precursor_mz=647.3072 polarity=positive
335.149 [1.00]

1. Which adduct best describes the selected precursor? [2M+Na]+
2. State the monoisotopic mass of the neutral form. 312.1586
3. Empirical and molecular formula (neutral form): C17H20N4O2
4. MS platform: Bruker timsTOF Pro 2
5. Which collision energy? 20/40/60 eV combined
6. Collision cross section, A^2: 245.5
